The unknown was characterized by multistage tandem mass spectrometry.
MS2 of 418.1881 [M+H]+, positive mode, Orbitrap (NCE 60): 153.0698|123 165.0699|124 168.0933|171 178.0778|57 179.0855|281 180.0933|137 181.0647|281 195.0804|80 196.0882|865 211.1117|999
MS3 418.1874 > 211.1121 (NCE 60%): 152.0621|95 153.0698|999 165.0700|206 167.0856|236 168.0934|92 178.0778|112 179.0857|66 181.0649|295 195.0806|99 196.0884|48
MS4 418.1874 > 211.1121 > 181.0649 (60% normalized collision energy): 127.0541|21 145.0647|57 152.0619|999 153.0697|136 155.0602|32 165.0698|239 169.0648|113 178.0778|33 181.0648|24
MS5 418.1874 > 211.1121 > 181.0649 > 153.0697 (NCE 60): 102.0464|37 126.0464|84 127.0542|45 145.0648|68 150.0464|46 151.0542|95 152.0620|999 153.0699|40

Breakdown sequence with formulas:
C23H24N5O3+ -(C8H9N5O2)-> C15H15O+ -(C2H6)-> C13H9O+ -(CO)-> C12H9+
Question: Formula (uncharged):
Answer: C23H23N5O3
Question: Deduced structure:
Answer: COc1ccc(C(NC(=O)NCc2nc(-c3ccco3)n[nH]2)c2ccc(C)cc2)cc1
